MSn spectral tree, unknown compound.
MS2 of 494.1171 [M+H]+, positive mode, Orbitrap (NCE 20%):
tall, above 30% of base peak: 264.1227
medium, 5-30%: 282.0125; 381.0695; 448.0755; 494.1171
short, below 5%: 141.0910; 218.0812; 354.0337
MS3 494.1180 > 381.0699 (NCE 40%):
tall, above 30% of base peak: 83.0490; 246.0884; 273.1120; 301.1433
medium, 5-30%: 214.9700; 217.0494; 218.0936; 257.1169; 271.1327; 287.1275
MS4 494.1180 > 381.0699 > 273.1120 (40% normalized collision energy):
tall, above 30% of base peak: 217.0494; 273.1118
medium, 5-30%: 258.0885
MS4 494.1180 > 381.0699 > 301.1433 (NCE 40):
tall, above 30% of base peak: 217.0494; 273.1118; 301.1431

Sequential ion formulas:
C23H29BrNO6+ -(C5H7NO2)-> C18H22BrO4+ -(BrH)-> C18H21O4+
- What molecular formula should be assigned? C23H28BrNO6
- Can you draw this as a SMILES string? C1C2=C(C(=O)CC1(C)C)C(c1cc(Br)c(OC)c(OCC)c1)C(C(=O)OCC)=C(N)O2
